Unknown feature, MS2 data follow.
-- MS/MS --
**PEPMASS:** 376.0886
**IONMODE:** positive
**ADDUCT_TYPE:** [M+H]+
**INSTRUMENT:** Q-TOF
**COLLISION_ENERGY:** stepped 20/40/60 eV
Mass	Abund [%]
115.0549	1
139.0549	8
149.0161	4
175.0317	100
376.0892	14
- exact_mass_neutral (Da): 375.0808
- Identify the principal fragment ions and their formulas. 139.0549 C11H7+
- Peak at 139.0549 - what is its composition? C11H7+
- For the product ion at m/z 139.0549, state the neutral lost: C7H12ClN3O2S
- Which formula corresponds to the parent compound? C18H18ClN3O2S
- Anyone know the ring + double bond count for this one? 11
- Output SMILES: O=c1[nH]nc(SCc2cc(Cl)cc3ccccc23)n1CC1CCCO1
